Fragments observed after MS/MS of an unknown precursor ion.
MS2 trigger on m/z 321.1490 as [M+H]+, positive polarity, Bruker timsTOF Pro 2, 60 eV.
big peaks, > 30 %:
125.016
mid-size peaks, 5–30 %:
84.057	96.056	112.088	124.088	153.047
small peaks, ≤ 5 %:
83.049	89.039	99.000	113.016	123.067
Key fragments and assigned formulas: 125.016 C7H6Cl+, 124.088 C6H10N3+, 112.088 C5H10N3+, 96.056 C4H6N3+, 84.057 C3H6N3+. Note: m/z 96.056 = C4H6N3+. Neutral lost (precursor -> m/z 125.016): C9H16N4O. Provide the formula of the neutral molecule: C16H21ClN4O. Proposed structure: n1cn(CC)c(CCNC(=O)C(C)(C)c2cccc(Cl)c2)n1.
